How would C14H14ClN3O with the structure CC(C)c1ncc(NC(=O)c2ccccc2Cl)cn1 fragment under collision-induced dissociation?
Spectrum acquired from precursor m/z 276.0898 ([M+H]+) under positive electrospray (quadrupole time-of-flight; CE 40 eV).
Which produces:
strong (>30%): 138.9950 [C7H4ClO+]
medium (5-30%): 111.0001 [C6H4Cl+] 117.0581 139.0870 276.0906 [C14H15ClN3O+]
weak (<5%): 122.0717 [C6H8N3+] 124.0635 152.0267 179.0376 260.0593 [C13H11ClN3O+] 261.0663 [C13H12ClN3O+]
